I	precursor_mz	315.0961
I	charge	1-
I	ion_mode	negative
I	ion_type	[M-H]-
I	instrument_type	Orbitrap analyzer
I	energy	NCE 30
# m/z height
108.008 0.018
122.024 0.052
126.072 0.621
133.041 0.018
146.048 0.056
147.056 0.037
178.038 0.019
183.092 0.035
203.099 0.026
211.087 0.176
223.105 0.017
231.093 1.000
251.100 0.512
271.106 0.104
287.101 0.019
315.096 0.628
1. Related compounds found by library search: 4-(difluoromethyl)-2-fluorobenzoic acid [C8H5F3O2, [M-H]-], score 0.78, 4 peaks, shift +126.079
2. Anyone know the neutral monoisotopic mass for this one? 316.1035
3. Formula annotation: C14H15F3N2O3
4. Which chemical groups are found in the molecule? carboxylic acid, amide, pyridine, pyrrolidine, trifluoromethyl
5. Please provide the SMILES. CC1(C)C(C(F)(F)F)CCN1C(=O)c1ccnc(C(=O)O)c1
